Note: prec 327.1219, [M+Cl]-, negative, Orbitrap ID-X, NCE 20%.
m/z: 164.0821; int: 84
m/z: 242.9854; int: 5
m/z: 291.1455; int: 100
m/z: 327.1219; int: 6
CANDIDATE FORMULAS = C13H24O7 (+1.0 ppm), C14H23ClF2N2 (+2.5 ppm), C14H20N4O3 (-3.6 ppm); 9 CHNOPSFCl formulas within 5 ppm
FORMULA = C14H20N4O3
FRAGMENTS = 291.1455 C14H19N4O3-
SMILES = CN(C)C(=O)c1cc(NC(=O)NC2(C)CCOC2)ccn1
